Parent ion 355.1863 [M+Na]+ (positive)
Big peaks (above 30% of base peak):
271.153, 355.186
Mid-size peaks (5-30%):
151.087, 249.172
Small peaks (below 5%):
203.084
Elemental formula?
C16H24N6O2
Elemental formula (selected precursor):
C16H24N6NaO2+
Elucidated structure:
C1CN(C(=O)c2cn(C)nc2C(C)C)CC(c2nc(C)no2)N1C
Instrument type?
Bruker timsTOF Pro 2
Collision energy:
20 eV
Collision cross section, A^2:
184.5
